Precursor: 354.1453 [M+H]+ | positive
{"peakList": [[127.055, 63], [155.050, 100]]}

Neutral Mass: 353.1376
Candidate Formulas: C19H19N3O4 (+1.3 ppm), C12H21F6N3S (+5.6 ppm), C16H29Cl2NOS (+9.4 ppm); 67 CHNOPSFCl formulas within 10 ppm
Formula: C19H19N3O4
Fragments: 155.050 C11H7O+; 127.055 C10H7+
Smiles: c1(COC)nc(C2COCCN2C(=O)c2cccc3ccccc23)no1
Instrument: Bruker timsTOF Pro 2
Collision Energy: 20/40/60 eV combined
Ccs: 182.1
